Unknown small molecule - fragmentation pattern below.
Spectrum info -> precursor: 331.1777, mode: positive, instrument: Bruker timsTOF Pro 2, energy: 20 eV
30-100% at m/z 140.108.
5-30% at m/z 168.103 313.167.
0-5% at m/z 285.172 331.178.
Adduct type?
[M+H]+
What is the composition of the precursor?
C17H23N4O3+
The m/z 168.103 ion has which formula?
C9H14NO2+
What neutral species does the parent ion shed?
H2O (water) to 313.167
From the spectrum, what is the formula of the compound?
C17H22N4O3
In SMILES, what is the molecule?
Cc1ccc(-c2cc(NC(=O)C(C(C)C)N3CCCC3=O)[nH]n2)o1
